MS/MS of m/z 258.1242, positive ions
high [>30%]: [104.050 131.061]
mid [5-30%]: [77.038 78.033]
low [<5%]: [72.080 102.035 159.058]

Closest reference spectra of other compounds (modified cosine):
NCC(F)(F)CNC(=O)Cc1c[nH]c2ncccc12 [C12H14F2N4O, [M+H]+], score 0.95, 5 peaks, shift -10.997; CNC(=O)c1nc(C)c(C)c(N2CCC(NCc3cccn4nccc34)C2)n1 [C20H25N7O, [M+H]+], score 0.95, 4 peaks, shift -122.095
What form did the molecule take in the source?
[M+H-NH3]+
Molecular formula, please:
C14H18N4O2
Peak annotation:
131.061 C8H7N2+, 78.033 C5H4N+
Canonical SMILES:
CC(C)(CNC(=O)Cc1c[nH]c2ncccc12)C(N)=O
Structure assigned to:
2,2-dimethyl-3-(2-{1H-pyrrolo[2,3-b]pyridin-3-yl}acetamido)propanamide
Instrument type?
Bruker timsTOF Pro 2
Collision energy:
60 eV
CCS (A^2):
159.8
